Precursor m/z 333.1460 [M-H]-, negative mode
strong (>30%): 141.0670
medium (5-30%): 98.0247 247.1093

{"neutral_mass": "334.1529", "formula": "C17H22N2O5", "fragments": "247.1093 C13H15N2O3-, 141.0670 C6H9N2O2-, 98.0247 C4H4NO2-", "smiles": "C1C(C(=O)NCc2ccc(OCCCC(=O)O)cc2)CC(=O)N1C", "instrument": "Bruker timsTOF Pro 2", "collision_energy": "stepped 20/40/60 eV", "ccs": "178.1"}
